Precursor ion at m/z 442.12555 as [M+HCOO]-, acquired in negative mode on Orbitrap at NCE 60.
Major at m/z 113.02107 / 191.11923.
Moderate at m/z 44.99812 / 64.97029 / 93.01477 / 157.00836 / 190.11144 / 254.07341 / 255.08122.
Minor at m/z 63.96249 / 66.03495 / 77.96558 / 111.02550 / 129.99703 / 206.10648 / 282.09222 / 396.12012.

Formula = C18H21F2N3O3S
Smiles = C(C)(C)CN1CCn2cc(S(=O)(=O)NCc3ccc(F)cc3F)cc2C1=O
